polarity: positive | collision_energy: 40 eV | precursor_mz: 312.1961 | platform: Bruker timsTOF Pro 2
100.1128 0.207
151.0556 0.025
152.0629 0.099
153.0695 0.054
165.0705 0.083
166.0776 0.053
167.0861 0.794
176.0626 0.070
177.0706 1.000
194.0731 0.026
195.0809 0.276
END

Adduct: [M+H]+
Fragments: 195.0809 C14H11O+; 177.0706 C14H9+; 167.0861 C13H11+
Formula: C20H25NO2
Rdbe: 9
Smiles: CCN(CC(C)(C)O)C(=O)C1CC1c1cccc2ccccc12
